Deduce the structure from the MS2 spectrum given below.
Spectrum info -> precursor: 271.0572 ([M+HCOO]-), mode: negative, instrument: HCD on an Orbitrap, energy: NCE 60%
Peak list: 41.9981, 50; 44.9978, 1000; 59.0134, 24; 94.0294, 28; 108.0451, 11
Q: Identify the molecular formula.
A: C9H10N2O5
Q: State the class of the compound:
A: Pyrimidines and pyrimidine derivatives
Q: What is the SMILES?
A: O=c1ccn2c(n1)OC1C(O)C(CO)OC12
Q: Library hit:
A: (6S)-5-hydroxy-4-(hydroxymethyl)-3,7-dioxa-1,9-diazatricyclo(6.4.0.02,6)dodeca-8,11-dien-10-one
